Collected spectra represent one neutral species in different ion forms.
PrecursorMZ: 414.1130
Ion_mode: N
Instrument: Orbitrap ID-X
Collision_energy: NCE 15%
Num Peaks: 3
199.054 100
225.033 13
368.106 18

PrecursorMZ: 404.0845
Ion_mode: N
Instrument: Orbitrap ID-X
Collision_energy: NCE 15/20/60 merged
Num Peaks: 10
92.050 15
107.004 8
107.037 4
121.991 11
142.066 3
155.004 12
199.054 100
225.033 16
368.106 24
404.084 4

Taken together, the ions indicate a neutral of 369.1148 from 414.1130 as [M+HCOO]-; 369.1151 from 404.0845 as [M+Cl]-.
{"formula": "C19H19N3O3S", "fragments": "from the [M+Cl]- precursor, 368.106 C19H18N3O3S-, 225.033 C9H9N2O3S-, 199.054 C8H11N2O2S-, 107.004 C2H5NO2S-, 92.050 C6H6N-", "smiles": "c12ccccc1c(NC(=O)Nc1ccc(S(=O)(=O)NCC)cc1)ccc2"}
